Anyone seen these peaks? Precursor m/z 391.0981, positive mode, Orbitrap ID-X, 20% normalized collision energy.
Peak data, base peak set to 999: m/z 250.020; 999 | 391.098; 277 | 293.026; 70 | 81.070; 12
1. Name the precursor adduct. [M+H]+
2. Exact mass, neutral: 390.0913
3. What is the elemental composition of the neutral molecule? C17H21Cl2FN2O3
4. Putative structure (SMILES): O=C(NC1CCC(O)CC1)N1CCOC(c2cc(F)c(Cl)cc2Cl)C1
